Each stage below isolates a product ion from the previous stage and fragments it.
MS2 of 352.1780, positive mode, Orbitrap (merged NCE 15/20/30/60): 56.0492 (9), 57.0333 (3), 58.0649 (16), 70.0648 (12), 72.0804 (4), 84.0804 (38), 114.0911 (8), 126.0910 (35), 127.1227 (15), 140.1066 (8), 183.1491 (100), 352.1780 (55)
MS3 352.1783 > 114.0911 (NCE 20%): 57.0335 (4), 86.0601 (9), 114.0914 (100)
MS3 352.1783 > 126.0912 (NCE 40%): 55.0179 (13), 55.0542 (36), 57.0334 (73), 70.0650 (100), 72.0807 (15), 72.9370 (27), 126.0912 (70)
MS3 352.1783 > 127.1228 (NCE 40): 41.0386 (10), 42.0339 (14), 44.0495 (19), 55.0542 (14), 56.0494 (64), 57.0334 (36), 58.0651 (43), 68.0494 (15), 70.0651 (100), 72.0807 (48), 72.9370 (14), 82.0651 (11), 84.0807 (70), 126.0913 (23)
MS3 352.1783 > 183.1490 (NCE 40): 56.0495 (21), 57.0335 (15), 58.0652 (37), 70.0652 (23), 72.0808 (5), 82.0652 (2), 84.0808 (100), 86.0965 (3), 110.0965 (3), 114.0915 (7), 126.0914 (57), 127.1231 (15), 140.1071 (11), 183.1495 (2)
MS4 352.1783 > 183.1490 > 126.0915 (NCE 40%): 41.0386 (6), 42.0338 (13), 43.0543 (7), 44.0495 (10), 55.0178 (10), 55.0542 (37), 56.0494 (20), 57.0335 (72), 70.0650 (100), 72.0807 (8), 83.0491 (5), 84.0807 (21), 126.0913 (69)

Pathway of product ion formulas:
C18H27ClN3O2+ -(C12H15ClN2O)-> C6H12NO+
C18H27ClN3O2+ -(C11H15ClN2O)-> C7H12NO+
C18H27ClN3O2+ -(C11H12ClNO2)-> C7H15N2+
C18H27ClN3O2+ -(C8H8ClNO)-> C10H19N2O+ -(C3H7N)-> C7H12NO+
Question: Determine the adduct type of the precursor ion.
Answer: [M+H]+
Question: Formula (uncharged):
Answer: C18H26ClN3O2
Question: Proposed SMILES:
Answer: c1(C)c(Cl)cccc1NC(=O)C(C)N1CCCN(C(=O)CC)CC1
